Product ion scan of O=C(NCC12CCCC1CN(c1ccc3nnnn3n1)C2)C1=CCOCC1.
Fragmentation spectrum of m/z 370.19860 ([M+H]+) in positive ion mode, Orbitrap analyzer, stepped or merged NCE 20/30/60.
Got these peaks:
249.15982:100 111.04394:48 55.05405:43 83.04892:28 187.12306:19 284.17600:18 122.09619:16 146.08358:15 314.18679:15 110.09625:14 145.07573:13 53.03838:13
